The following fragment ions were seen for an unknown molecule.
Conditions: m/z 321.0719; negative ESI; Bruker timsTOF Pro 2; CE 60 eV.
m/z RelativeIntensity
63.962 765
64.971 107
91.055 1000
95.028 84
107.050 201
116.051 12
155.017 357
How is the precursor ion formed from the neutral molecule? [M-H]-. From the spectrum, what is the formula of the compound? C15H15FN2O3S. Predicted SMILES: c1cc(C(NS(=O)(=O)c2ccccc2C)C(N)=O)ccc1F.
